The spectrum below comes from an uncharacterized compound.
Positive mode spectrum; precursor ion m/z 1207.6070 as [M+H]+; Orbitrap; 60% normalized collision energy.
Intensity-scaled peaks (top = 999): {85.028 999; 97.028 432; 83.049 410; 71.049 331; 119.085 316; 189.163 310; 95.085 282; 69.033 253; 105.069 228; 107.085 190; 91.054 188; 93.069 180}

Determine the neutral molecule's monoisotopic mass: 1206.6033. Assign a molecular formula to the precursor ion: C58H95O26+. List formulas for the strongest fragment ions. 97.028 C5H5O2+, 85.028 C4H5O2+, 83.049 C5H7O+, 71.049 C4H7O+, 69.033 C4H5O+. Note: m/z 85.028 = C4H5O2+. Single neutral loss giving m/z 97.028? C53H90O24. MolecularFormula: C58H94O26. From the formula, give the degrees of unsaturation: 12. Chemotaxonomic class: Prenol lipids. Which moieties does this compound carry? ester; alcohol; glycoside. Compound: Fulvotomentoside A. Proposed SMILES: CC1OC(OC2C(OC3CCC4(C)C(CCC5(C)C4CC=C4C6CC(C)(C)CCC6(C(=O)OC6OC(CO)C(OC7OC(CO)C(O)C(O)C7O)C(O)C6O)CCC45C)C3(C)CO)OCC(O)C2OC2OCC(O)C(O)C2O)C(O)C(O)C1O.
